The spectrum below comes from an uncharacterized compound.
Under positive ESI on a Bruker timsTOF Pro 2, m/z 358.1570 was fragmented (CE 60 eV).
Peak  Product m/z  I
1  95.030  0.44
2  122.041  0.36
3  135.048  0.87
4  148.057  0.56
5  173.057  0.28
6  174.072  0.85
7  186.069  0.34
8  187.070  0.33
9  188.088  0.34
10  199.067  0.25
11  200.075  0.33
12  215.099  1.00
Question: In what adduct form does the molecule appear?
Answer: [M+H]+
Question: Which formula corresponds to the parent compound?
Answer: C19H20FN3O3
Question: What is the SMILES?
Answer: C1(C(=O)OCc2nn(-c3ccc(F)cc3)c3c2CCC3)CCC(=O)NC1
